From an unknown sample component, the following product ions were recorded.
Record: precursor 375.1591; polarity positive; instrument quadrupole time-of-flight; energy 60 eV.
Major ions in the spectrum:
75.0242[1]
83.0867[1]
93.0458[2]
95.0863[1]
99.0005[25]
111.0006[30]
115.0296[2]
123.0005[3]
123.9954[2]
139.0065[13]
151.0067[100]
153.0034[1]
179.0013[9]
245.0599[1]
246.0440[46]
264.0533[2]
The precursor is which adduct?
[M+H]+
Neutral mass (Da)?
374.1510
What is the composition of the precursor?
C19H24ClN4O2+
Identify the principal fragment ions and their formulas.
246.0440 C12H9ClN3O+; 111.0006 C6H4Cl+
Give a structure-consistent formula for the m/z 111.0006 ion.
C6H4Cl+
Going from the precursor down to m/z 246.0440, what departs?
C7H15NO
Which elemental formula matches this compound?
C19H23ClN4O2
RDBE:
10
What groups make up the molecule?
amide, benzene ring, aryl chloride
Best-matching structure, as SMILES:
c1(C2CC2)nc(C(=O)NC2(CCC)CCOC2)nn1-c1ccccc1Cl
